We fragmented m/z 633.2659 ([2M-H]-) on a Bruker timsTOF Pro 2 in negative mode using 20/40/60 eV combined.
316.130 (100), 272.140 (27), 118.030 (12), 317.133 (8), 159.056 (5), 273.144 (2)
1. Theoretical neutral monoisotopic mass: 317.1376
2. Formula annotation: C16H19N3O4
3. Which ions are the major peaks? 316.130 C16H18N3O4-; 272.140 C15H18N3O2-; 159.056 C9H7N2O-
4. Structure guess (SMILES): c1ccc(O)c(-c2cc(C(=O)NC(C(=O)O)C(C)CC)n[nH]2)c1
